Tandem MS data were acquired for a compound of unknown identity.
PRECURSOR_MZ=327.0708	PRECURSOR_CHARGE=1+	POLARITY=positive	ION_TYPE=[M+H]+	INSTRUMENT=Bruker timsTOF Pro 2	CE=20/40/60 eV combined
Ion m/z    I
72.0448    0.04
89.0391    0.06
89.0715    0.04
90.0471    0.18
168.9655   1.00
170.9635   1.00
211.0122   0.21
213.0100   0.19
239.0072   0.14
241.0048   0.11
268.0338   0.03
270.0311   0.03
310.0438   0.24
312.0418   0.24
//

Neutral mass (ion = [M+H]+): 327.0708 - 1.0073 = 326.0635 Da.
The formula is C14H19BrN2O2 (+1.6 ppm, RDBE 6).
Sub-formulas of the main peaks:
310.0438 C14H17BrNO2+, loss of ammonia (H3N)
268.0338 C12H15BrNO+, loss of C2H5NO
239.0072 C11H12BrO+, loss of C3H8N2O
211.0122 C10H12Br+, loss of C4H8N2O2
168.9655 C7H6Br+, loss of C7H14N2O2
90.0471 C7H6+, loss of C7H14BrN2O2
89.0715 C3H9N2O+, loss of C11H11BrO
89.0391 C7H5+, loss of C7H15BrN2O2
72.0448 C3H6NO+, loss of C11H14BrNO
Fragments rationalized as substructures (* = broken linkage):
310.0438 *C(=O)CCNC(=O)C(CC)Cc1ccccc1Br
268.0338 *CNC(=O)C(CC)Cc1ccccc1Br
239.0072 *C(=O)C(CC)Cc1ccccc1Br
211.0122 *C(CC)Cc1ccccc1Br
Verdict: CCC(Cc1ccccc1Br)C(=O)NCCC(N)=O (formula C14H19BrN2O2).
